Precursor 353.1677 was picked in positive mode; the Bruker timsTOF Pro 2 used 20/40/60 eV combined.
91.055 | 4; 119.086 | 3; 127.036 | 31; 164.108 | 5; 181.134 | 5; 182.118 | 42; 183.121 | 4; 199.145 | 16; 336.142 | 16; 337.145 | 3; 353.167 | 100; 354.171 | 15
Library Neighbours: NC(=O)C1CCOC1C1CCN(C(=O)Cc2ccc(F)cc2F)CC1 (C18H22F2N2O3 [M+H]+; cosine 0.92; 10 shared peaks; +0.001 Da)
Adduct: [M+H]+
Candidate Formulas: C21H24N2OS (-1.5 ppm), C18H22F2N2O3 (+1.6 ppm), C23H25ClO (+2.9 ppm), C15H26F2N2O3S (-7.9 ppm), C16H30FO3PS (-9.4 ppm); 59 CHNOPSFCl formulas within 10 ppm
Formula: C18H22F2N2O3
Fragments: 336.142 C18H20F2NO3+; 199.145 C10H19N2O2+; 182.118 C10H16NO2+; 127.036 C7H5F2+
Smiles: NC(=O)C1CCOC1C1CCN(C(=O)Cc2cccc(F)c2F)CC1
